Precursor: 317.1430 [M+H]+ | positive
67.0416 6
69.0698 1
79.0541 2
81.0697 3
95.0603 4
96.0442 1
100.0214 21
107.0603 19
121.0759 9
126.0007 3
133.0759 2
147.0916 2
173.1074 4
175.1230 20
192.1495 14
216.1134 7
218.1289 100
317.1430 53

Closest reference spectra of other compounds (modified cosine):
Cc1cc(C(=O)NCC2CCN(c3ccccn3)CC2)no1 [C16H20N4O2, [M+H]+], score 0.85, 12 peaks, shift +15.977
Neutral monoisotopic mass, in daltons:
316.1358
Which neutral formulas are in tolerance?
C16H20N4OS (-0.2 ppm), C16H26ClO2P (-0.5 ppm), C17H26Cl2O (-1.1 ppm), C15H24O5S (+4.0 ppm), C14H27Cl2FO2 (-4.7 ppm); 23 CHNOPSFCl formulas within 5 ppm
What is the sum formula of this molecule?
C16H20N4OS
Compute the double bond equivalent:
9
Which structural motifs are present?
urea; pyridine; piperidine; thiophene
Give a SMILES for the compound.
O=C(NCC1CCN(c2ccccn2)CC1)Nc1cccs1
Instrument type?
Orbitrap ID-X
CE:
merged NCE 20/30/60
